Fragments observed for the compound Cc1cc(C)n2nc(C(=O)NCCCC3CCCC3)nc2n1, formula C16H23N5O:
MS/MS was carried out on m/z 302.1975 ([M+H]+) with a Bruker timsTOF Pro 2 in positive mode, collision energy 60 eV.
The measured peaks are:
79.0293 3
80.0498 10 C5H6N+
93.0451 17
95.0609 12
105.0454 3
106.0424 9
107.0608 95
109.0514 5
120.0562 27
133.0637 9
134.0468 3
148.0751 2
149.0828 70 C7H9N4+
174.0781 19 C8H8N5+
175.0628 100 C8H7N4O+
